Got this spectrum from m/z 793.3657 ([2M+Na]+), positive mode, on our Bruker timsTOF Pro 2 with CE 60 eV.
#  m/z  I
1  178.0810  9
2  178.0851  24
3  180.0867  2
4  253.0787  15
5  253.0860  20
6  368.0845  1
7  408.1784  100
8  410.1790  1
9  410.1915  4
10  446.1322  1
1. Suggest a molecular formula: C22H27NO5
2. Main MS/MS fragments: 408.1784 C22H27NNaO5+; 253.0860 C16H13O3+; 178.0851 C10H12NO2+
3. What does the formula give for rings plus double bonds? 10
4. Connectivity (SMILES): CC(C)c1cccc(-c2ccc(C(=O)N(CCC(=O)O)C3CCOCC3)o2)c1
